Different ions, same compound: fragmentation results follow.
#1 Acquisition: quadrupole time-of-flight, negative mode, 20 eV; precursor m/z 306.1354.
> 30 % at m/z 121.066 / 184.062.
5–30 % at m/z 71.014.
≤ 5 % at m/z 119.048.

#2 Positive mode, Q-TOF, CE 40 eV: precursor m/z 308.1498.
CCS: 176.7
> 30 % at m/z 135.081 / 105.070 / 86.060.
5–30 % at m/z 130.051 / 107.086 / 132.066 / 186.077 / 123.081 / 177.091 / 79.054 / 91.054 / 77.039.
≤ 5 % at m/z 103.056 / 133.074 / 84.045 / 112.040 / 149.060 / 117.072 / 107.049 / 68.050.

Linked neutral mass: 307.1427 from 306.1354 as [M-H]-, 307.1425 from 308.1498 as [M+H]+
{"formula": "C16H21NO5", "fragments": "from the [M-H]- precursor, 184.062 C8H10NO4-, 121.066 C8H9O-, 71.014 C3H3O2-", "smiles": "O1CCN(C(=O)CCOc2ccc(C)c(C)c2)C(C(=O)O)C1"}
